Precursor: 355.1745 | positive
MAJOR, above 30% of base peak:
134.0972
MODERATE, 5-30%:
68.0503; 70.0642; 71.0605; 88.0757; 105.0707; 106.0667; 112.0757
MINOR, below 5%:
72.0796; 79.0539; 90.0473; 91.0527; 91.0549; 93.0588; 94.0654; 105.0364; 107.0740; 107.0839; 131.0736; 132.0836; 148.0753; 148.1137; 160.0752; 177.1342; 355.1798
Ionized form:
[M+Na]+
Top-ranked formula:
C17H24N4O3
Which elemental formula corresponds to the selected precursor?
C17H24N4NaO3+
For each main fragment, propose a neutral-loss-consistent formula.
134.0972 C9H12N+, 112.0757 C6H10NO+, 106.0667 C7H8N+, 105.0707 C8H9+, 88.0757 C4H10NO+, 71.0605 C3H7N2+, 70.0642 C4H8N+, 68.0503 C4H6N+
Compound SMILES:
COCCN(CC(=O)Nc1cccc(C)c1C)Cc1nc(C)no1
Which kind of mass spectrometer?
Bruker timsTOF Pro 2
Energy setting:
60 eV
CCS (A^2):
186.2
